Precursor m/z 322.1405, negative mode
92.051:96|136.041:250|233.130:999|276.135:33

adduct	[M+HCOO]-
candidate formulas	C14H19N3O3 (-1.2 ppm), C9H20ClN7O (+1.8 ppm), C8H20N7O2P (+2.5 ppm), C11H20FN3O4 (-5.4 ppm), C13H24ClNO3 (-7.8 ppm); 11 CHNOPSFCl formulas within 10 ppm
formula	C14H19N3O3
neutral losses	CH2O2 (formic acid from the adduct) to 276.135
smiles	CC1(C)COCCN1C(=O)c1cccc(NC(N)=O)c1
name	[3-(3,3-dimethylmorpholine-4-carbonyl)phenyl]urea
instrument	Bruker timsTOF Pro 2
collision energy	40 eV
ccs	176.3
